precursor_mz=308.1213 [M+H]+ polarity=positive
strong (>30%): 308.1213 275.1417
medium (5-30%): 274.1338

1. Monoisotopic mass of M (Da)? 307.1143
2. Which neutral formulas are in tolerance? C10H13N9O3 (-0.4 ppm), C18H17N3S (-1.0 ppm), C7H17ClF3N7O (+1.6 ppm), C12H19ClF5N (+4.6 ppm); 19 CHNOPSFCl formulas within 5 ppm
3. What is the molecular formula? C18H17N3S
4. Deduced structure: CCc1ccc(-c2ccc(SCc3ccccn3)nn2)cc1
5. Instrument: Orbitrap ID-X
6. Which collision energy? NCE 20
